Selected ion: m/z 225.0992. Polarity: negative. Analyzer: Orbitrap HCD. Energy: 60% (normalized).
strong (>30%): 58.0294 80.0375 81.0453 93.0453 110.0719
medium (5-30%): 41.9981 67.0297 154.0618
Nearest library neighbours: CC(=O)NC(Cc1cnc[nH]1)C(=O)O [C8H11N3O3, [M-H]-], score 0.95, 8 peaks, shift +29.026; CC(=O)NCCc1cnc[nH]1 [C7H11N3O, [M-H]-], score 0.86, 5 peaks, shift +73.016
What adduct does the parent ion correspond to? [M-H]-
Molecular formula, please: C9H14N4O3
Molecule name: L-Carnosine
Please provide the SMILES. NCCC(=O)NC(Cc1cnc[nH]1)C(=O)O
Taxa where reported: Homo sapiens
